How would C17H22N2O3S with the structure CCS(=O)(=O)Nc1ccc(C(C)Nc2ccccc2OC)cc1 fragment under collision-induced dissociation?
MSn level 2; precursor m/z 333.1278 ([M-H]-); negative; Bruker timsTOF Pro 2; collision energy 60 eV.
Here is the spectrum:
+++ (above 30% of base peak): 118.0661 117.0584 107.0379 | ++ (5-30%): 210.0612 116.0505 93.0021 63.9638 | + (below 5%): 181.0184
Collision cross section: 187.9
